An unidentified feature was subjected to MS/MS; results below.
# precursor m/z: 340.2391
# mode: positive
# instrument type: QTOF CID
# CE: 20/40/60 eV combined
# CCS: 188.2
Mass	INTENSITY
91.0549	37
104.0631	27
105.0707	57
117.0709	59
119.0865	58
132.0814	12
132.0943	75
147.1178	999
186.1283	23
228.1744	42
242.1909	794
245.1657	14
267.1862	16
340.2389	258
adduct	[M+H]+
formula	C21H29N3O
rdbe	9
smiles	c1ccc(C(C)(C)C)cc1CN1CCC2CCC21c1nnc(CC)o1
